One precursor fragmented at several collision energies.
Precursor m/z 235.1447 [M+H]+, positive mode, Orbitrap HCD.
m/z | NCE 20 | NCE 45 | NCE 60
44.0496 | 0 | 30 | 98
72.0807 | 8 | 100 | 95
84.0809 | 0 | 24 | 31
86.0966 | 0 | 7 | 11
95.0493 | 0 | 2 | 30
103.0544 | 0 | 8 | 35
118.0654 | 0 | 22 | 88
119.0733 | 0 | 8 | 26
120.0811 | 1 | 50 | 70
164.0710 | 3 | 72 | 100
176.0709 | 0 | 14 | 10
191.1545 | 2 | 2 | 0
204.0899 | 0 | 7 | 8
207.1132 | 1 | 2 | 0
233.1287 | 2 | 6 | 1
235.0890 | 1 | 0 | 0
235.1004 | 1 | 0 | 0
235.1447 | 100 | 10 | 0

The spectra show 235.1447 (C13H19N2O2+) as the strongest signal at low energy, with 164.0710 (C9H10NO2+) taking its place at high energy.
fragments: 176.0709 C10H10NO2+; 164.0710 C9H10NO2+; 120.0811 C8H10N+; 119.0733 C8H9N+; 118.0654 C8H8N+; 103.0544 C8H7+; 95.0493 C6H7O+; 86.0966 C5H12N+
formula: C13H18N2O2
smiles: c1cc(C(=O)O)ccc1N1CCN(CC)CC1
name: 4-(4-ETHYLPIPERAZIN-1-YL)BENZOIC ACID
